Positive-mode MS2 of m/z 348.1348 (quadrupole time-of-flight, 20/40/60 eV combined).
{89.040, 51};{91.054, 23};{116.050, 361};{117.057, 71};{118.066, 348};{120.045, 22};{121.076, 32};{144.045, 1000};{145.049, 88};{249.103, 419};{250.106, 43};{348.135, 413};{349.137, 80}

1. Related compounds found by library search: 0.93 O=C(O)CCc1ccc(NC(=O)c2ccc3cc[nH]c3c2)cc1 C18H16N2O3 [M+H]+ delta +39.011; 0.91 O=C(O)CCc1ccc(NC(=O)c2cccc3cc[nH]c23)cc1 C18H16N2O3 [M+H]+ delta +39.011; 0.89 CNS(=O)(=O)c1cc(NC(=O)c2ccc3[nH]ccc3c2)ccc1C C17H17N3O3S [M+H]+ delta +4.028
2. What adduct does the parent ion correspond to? [M+H]+
3. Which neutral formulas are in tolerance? C20H17N3O3 (+1.5 ppm), C10H18FN9O2S (-3.7 ppm), C20H17F4N (-6.3 ppm), C20H20ClF2N (+6.6 ppm), C12H24ClF2N3O2S (+8.5 ppm); 75 CHNOPSFCl formulas within 10 ppm
4. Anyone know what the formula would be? C20H17N3O3
5. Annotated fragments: 249.103 C16H13N2O+; 144.045 C9H6NO+; 116.050 C8H6N+
6. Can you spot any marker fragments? 91.054 = benzyl/tropylium
7. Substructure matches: amide; imide; benzene ring; pyridine
8. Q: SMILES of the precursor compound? O=C(Nc1ccc(CN2C(=O)CCC2=O)cc1)c1cc2ccccn2c1
9. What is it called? N-{4-[(2,5-dioxopyrrolidin-1-yl)methyl]phenyl}indolizine-2-carboxamide
